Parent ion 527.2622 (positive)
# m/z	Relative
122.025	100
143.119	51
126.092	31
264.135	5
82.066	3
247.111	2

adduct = [2M+H]+
formula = C13H17N3O3
fragments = 264.135 C13H18N3O3+, 143.119 C7H15N2O+, 126.092 C7H12NO+, 122.025 C6H4NO2+, 82.066 C5H8N+
smiles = NC(=O)CC1CCN(C(=O)c2ccc(O)nc2)CC1
instrument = Bruker timsTOF Pro 2
collision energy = 60 eV
ccs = 214.8
